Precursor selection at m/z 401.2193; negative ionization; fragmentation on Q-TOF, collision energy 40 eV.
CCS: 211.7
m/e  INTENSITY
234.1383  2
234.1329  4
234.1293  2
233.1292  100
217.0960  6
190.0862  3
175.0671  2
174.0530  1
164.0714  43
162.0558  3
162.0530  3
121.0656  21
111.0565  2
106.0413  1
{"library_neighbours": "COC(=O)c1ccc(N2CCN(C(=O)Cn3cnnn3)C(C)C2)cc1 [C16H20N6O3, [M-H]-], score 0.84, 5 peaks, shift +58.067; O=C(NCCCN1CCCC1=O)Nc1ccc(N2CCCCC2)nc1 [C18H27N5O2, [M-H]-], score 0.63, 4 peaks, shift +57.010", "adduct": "[M-H]-", "candidate_formulas": "C21H30N4O4 (-0.3 ppm), C16H33F3N4O2S (-2.6 ppm), C18H31FN4O5 (-3.2 ppm), C15H32F2N4O6 (-6.0 ppm); 70 CHNOPSFCl formulas within 10 ppm", "formula": "C21H30N4O4", "precursor_ion": "C21H29N4O4-", "fragments": "233.1292 C13H17N2O2-, 190.0862 C11H12NO2-, 164.0714 C9H10NO2-, 121.0656 C8H9O-", "rdbe": "9", "groups": "amide; lactam; methoxy; urea; benzene ring; piperazine", "smiles": "C1(=O)CC(NC(=O)N2CCN(C(=O)c3ccc(C)c(OC)c3)CC2)CN1CCC"}
